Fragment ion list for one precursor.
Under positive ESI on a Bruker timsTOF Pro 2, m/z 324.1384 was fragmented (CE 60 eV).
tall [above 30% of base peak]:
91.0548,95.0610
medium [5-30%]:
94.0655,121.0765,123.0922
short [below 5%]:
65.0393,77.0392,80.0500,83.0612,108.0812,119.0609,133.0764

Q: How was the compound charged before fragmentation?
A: [M+H]+
Q: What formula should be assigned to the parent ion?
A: C15H22N3O3S+
Q: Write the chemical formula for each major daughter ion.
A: 133.0764 C8H9N2+; 123.0922 C7H11N2+; 121.0765 C7H9N2+; 119.0609 C7H7N2+; 95.0610 C5H7N2+; 94.0655 C6H8N+; 91.0548 C7H7+
Q: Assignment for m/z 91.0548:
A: C7H7+
Q: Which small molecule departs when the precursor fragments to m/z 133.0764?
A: C7H13NO3S
Q: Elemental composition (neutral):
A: C15H21N3O3S
Q: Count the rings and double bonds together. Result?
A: 7
Q: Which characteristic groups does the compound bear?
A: alcohol, sulfonamide, benzene ring, pyrazole
Q: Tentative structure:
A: Cc1ccc(S(=O)(=O)NCC(CO)Cc2cnn(C)c2)cc1
